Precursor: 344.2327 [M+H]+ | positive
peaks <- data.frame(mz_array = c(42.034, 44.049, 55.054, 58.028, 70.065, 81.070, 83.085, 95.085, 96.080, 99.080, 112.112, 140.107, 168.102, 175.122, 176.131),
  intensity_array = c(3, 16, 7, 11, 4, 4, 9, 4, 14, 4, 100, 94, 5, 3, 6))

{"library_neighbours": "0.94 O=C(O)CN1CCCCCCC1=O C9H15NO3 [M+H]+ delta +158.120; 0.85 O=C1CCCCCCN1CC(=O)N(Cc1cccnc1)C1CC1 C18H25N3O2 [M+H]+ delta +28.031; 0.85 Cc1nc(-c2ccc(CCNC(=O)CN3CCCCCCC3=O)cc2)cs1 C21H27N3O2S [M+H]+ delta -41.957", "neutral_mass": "343.2260", "candidate_formulas": "C20H29N3O2 (-1.6 ppm), C15H29F4N3O (+2.2 ppm), C13H26FN9O (+2.9 ppm), C13H29N9S (-3.6 ppm), C17H30FN3O3 (-4.9 ppm); 11 CHNOPSFCl formulas within 5 ppm", "formula": "C20H29N3O2", "fragments": "140.107 C8H14NO+; 112.112 C7H14N+; 96.080 C6H10N+; 58.028 C2H4NO+; 44.049 C2H6N+", "smiles": "O=C1CCCCCCN1CC(=O)N1CCCCCC1c1ccncc1", "instrument": "Orbitrap ID-X", "collision_energy": "60% (normalized)"}
